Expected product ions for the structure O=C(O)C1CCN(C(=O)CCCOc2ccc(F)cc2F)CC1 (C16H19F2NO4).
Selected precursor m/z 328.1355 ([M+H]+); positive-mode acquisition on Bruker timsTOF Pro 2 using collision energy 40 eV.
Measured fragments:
picco 198.113 int. 100
picco 157.047 int. 4 C8H7F2O+
picco 156.066 int. 11
picco 143.031 int. 2 C7H5F2O+
picco 138.056 int. 5
picco 130.087 int. 24 C6H12NO2+
picco 128.071 int. 13 C6H10NO2+
picco 112.077 int. 28 C6H10NO+
picco 110.061 int. 17
picco 84.082 int. 16 C5H10N+
